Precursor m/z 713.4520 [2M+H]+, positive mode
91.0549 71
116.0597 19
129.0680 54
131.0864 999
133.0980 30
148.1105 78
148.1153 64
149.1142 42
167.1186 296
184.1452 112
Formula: C20H28N4O2. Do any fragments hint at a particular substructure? 91.0549 = benzyl/tropylium. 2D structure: CC(C)(C)c1nc(C(C)(C)NC(=O)NC(c2ccccc2)C2CC2)no1. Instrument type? Bruker timsTOF Pro 2. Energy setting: 60 eV. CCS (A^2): 272.2.
